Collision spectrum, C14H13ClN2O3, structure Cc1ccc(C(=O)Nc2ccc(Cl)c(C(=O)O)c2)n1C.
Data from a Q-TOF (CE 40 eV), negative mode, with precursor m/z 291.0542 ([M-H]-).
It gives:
- abundant, > 30 %: 161.0719, 211.0878 [C13H11N2O-]
- less abundant, 5–30 %: 90.0331 [C6H4N-]
- low abundance, ≤ 5 %: 91.0217, 142.0673, 183.0571, 247.0646 [C13H12ClN2O-]
CCS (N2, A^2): 175.9
